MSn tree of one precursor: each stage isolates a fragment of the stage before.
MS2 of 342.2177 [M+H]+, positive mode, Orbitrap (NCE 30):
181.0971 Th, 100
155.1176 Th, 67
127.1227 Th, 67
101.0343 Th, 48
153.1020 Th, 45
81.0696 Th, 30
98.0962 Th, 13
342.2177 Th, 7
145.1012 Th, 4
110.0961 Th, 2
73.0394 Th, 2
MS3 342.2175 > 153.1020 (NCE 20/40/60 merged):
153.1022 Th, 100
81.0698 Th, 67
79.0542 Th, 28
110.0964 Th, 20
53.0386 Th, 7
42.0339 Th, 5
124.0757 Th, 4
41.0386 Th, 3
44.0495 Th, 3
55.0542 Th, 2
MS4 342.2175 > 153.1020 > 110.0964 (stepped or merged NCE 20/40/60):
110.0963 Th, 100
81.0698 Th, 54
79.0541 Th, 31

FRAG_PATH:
C20H28N3O2+ -(C12H15NO)-> C8H13N2O+ -(CHNO)-> C7H12N+
Formula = C20H27N3O2
Smiles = CC1(CNC(=O)N2CC(=O)NC3CCCCC32)Cc2ccccc2C1
Name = N-[(2-methyl-2,3-dihydro-1H-inden-2-yl)methyl]-3-oxo-decahydroquinoxaline-1-carboxamide
